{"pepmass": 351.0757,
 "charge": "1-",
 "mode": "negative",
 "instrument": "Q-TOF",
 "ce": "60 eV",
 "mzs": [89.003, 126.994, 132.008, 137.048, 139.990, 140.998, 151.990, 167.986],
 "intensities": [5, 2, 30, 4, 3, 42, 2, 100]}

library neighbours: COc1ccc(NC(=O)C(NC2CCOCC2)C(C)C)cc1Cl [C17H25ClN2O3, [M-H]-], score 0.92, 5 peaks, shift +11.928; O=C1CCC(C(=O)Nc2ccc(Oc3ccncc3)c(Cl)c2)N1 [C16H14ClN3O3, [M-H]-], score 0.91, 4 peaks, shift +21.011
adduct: [M-H]-
candidate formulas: C16H17ClN2O5 (+1.1 ppm), C12H24ClF2O3PS (-3.0 ppm), C11H23ClFO7P (-6.9 ppm); 123 CHNOPSFCl formulas within 10 ppm
formula: C16H17ClN2O5
smiles: Cc1noc(C)c1C(C)C(=O)Nc1ccc(OCC(=O)O)c(Cl)c1
name: 2-{2-chloro-4-[2-(3,5-dimethyl-1,2-oxazol-4-yl)propanamido]phenoxy}acetic acid
